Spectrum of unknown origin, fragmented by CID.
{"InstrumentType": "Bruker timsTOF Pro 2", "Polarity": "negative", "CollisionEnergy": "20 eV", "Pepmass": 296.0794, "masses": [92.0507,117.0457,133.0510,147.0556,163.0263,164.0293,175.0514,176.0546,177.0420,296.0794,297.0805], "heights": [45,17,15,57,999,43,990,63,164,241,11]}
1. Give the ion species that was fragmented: [M-H]-
2. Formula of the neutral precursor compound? C14H11N5O3
3. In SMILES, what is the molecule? O=C(Cn1c(-c2cnccn2)noc1=O)Nc1ccccc1
